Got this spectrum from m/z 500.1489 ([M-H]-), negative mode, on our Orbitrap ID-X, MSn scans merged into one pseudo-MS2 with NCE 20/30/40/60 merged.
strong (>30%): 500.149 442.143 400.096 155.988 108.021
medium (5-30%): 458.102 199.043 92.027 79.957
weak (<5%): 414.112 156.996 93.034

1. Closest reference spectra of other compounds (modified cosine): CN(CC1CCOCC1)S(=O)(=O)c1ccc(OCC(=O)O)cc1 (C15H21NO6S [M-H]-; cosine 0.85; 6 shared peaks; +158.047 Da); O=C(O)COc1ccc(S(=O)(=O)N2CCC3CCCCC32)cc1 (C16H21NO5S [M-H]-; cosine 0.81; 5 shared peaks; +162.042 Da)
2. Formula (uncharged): C24H27N3O7S
3. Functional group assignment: carboxylic acid, aniline nitrogen, sulfonamide, benzene ring, piperazine
4. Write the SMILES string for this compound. CC(C)Oc1ccc(S(=O)(=O)N2CCN(c3ccc(-c4ncco4)c(OCC(=O)O)c3)CC2)cc1
5. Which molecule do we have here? Asapiprant
